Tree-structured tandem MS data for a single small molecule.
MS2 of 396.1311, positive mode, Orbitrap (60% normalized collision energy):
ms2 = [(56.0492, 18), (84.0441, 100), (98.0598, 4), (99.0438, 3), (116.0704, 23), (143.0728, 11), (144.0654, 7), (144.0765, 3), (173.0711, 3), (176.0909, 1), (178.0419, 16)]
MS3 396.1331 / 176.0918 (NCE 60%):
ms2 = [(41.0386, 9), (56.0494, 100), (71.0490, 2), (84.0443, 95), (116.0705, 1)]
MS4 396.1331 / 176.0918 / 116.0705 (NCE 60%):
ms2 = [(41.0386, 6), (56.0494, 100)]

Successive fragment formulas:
C18H23ClN3O5+, minus C11H9ClN2O gives C7H14NO4+, minus C2H4O2 gives C5H10NO2+
Q: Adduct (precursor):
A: [M+H]+
Q: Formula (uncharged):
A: C18H22ClN3O5
Q: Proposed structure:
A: COC(=O)CCC(NC(=O)NCCc1c[nH]c2ccc(Cl)cc12)C(=O)OC
